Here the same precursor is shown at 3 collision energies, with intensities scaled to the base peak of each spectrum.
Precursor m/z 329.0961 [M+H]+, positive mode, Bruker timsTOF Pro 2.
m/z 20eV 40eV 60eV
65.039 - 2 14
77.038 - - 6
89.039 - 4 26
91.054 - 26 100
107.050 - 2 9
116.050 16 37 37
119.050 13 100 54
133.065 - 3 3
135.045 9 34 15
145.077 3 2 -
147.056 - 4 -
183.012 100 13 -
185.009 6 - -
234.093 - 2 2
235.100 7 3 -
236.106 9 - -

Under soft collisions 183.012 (C8H7O3S+) leads; under hard collisions 91.054 (C7H7+) leads.
fragments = 183.012 C8H7O3S+; 119.050 C8H7O+; 116.050 C8H6N+; 91.054 C7H7+; 89.039 C7H5+; 65.039 C5H5+
formula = C17H16N2O3S
smiles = CN(Cc1cccc(C#N)c1)S(=O)(=O)c1ccc2c(c1)CCO2
name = N-[(3-cyanophenyl)methyl]-N-methyl-2,3-dihydro-1-benzofuran-5-sulfonamide
